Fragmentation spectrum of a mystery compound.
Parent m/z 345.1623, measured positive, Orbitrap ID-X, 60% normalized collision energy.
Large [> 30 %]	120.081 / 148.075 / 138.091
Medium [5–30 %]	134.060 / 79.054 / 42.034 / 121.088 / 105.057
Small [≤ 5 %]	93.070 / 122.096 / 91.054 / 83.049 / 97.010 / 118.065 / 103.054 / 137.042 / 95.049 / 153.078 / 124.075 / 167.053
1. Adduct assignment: [M+H]+
2. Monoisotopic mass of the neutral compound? 344.1558
3. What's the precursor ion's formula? C19H25N2O2S+
4. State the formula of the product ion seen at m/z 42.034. C2H4N+
5. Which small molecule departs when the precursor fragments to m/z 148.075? C10H15NOS
6. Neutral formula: C19H24N2O2S
7. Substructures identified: amide, aniline nitrogen, benzene ring, thiophene
8. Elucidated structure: CN(C)c1cccc(C(=O)NCC2(c3ccsc3)CCOCC2)c1
